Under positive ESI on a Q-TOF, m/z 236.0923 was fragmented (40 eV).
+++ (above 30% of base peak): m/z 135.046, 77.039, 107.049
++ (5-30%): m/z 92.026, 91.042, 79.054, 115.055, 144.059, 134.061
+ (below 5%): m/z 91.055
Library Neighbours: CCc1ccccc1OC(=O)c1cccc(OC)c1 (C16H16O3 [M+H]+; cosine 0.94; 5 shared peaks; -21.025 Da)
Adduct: [M+H-H2O]+
Neutral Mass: 253.0950
Candidate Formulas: C12H15NO5 (+2.2 ppm), C13H11N5O (-3.0 ppm), C10H17F2NO2S (+3.1 ppm), C13H16FNOS (+7.6 ppm); 11 CHNOPSFCl formulas within 10 ppm
Formula: C12H15NO5
Groups: carboxylic acid, amide, alcohol, methoxy, benzene ring
Smiles: COc1cccc(C(=O)NCC(C)(O)C(=O)O)c1
